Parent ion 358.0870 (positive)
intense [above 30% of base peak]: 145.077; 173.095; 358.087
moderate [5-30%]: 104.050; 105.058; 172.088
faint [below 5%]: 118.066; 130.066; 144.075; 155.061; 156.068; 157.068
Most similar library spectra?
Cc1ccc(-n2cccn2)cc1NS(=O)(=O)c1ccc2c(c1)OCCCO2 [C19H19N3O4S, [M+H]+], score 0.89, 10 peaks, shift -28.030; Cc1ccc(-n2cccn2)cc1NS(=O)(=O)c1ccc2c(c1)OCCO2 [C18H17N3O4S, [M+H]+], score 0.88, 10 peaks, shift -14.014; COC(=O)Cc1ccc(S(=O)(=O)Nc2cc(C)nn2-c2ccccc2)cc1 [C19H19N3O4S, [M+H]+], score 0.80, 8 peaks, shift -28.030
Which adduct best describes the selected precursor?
[M+H]+
From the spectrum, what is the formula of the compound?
C17H15N3O4S
Give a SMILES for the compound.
Cc1ccc(-n2cccn2)cc1NS(=O)(=O)c1ccc2c(c1)OCO2
MS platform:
Bruker timsTOF Pro 2
CE:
stepped 20/40/60 eV
Collision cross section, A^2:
183.8
